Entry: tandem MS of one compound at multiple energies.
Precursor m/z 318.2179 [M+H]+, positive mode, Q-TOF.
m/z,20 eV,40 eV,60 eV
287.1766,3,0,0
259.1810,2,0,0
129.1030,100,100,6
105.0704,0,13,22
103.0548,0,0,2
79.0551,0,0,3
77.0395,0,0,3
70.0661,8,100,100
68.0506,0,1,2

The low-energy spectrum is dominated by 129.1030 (C6H13N2O+), the high-energy spectrum by 70.0661 (C4H8N+).
formula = C18H27N3O2
smiles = CCC(Cc1ccc(C)cc1)NC(=O)N1CCCC1C(=O)NC
